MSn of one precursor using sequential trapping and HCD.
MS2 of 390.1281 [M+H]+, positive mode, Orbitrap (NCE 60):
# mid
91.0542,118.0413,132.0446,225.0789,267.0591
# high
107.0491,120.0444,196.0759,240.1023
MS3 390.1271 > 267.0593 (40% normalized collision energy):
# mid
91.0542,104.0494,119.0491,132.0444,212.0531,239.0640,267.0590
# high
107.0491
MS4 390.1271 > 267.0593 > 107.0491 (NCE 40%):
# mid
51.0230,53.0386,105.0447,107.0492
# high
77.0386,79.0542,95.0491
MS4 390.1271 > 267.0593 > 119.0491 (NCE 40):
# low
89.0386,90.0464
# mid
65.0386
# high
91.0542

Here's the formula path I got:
C22H20N3O2S+ -(C7H9NO)-> C15H11N2OS+ -(C8H4N2S)-> C7H7O+
Which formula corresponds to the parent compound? C22H19N3O2S. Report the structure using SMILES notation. COc1ccccc1-c1nc(=Nc2ccccc2)sn1-c1ccccc1OC.
